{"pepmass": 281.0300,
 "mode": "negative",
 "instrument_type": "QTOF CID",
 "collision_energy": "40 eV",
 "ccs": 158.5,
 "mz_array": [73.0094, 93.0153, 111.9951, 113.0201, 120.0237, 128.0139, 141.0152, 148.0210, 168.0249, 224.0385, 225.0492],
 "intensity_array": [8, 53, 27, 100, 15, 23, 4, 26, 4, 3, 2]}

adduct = [M-H]-
formula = C13H9ClF2N2O
smiles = O=C(NCc1ccc(F)cc1F)c1ccncc1Cl
